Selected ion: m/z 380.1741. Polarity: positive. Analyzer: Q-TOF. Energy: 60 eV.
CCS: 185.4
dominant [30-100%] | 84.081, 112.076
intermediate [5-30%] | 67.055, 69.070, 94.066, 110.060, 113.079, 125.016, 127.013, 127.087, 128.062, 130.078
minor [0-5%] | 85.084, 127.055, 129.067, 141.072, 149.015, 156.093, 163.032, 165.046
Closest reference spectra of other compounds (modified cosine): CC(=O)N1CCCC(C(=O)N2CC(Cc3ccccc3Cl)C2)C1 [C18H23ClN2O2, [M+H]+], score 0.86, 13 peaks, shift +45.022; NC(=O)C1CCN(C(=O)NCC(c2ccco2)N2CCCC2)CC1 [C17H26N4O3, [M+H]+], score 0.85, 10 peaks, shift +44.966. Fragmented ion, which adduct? [M+H]+. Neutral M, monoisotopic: 379.1663. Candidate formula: C19H26ClN3O3. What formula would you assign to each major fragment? 128.062 C10H8+, 127.087 C6H11N2O+, 125.016 C7H6Cl+, 112.076 C6H10NO+, 110.060 C6H8NO+, 94.066 C6H8N+, 84.081 C5H10N+, 67.055 C5H7+. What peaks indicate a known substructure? 125.016 = chlorobenzyl; 84.081 = tetrahydropyridinium (piperidine type). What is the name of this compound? N1-{[4-(3-chlorophenyl)oxan-4-yl]methyl}piperidine-1,4-dicarboxamide. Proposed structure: NC(=O)C1CCN(C(=O)NCC2(c3cccc(Cl)c3)CCOCC2)CC1.
